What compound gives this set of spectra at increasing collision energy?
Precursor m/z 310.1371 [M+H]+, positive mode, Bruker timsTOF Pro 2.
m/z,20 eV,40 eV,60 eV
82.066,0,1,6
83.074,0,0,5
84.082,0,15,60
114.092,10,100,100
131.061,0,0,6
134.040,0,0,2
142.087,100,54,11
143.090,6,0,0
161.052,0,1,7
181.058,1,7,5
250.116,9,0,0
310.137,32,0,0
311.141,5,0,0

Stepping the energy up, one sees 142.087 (C7H12NO2+) lose its lead to 114.092 (C6H12NO+).
1. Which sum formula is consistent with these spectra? C15H17F2N3O2
2. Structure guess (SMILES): COC(=O)C1CCCN1Cc1nc2ccccc2n1C(F)F
